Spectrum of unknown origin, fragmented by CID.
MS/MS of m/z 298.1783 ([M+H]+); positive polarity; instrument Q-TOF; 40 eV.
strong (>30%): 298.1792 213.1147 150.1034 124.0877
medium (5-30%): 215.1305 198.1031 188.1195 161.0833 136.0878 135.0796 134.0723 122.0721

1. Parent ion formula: C15H20N7+
2. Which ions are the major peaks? 213.1147 C12H13N4+; 198.1031 C12H12N3+; 150.1034 C8H12N3+; 134.0723 C7H8N3+; 124.0877 C6H10N3+
3. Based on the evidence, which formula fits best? C15H19N7
4. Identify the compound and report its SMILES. Cc1nnc(N2CCC(c3nncn3C)CC2)c(C#N)c1C
